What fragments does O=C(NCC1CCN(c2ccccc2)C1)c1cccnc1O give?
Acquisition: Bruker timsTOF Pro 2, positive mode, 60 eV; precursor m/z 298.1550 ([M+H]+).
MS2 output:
<peaks>
66.034|0.08 "C4H4N+"
77.039|0.21 "C6H5+"
94.029|0.79 "C5H4NO+"
104.050|0.15 "C7H6N+"
106.065|0.32 "C7H8N+"
122.024|1.00 "C6H4NO2+"
144.081|0.09 "C10H10N+"
158.097|0.09 "C11H12N+"
</peaks>
